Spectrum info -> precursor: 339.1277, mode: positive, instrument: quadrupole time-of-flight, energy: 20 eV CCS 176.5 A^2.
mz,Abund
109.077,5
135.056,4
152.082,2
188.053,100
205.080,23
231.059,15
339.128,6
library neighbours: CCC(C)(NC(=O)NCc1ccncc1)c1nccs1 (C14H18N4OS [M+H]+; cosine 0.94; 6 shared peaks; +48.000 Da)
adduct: [M+H]+
formula: C18H18N4OS
fragments: 231.059 C12H11N2OS+; 205.080 C11H13N2S+; 188.053 C11H10NS+
name: 3-[1-(4-phenyl-1,3-thiazol-2-yl)ethyl]-1-[(pyridin-4-yl)methyl]urea
smiles: CC(NC(=O)NCc1ccncc1)c1nc(-c2ccccc2)cs1
